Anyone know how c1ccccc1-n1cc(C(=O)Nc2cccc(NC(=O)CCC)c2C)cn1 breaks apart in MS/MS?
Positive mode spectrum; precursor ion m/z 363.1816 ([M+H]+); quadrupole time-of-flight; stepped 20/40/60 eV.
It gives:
dominant | 145.077 [C9H9N2+] / 171.056 [C10H7N2O+] / 363.182 [C21H23N4O2+]
intermediate | 116.051 [C8H6N+] / 144.045 [C9H6NO+] / 345.173 [C21H21N4O+]
minor | 77.040 [C6H5+] / 293.140 [C17H17N4O+]
